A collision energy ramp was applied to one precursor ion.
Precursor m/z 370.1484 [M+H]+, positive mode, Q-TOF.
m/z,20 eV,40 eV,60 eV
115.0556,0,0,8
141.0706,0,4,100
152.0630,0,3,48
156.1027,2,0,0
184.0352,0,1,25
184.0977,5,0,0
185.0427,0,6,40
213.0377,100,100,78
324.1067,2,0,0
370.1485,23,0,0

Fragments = 213.0377 C13H9OS+; 185.0427 C12H9S+; 184.0352 C12H8S+
Formula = C21H23NO3S
Smiles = CCOC(=O)C1CCCN(C(=O)c2cc3c(s2)-c2ccccc2CC3)C1
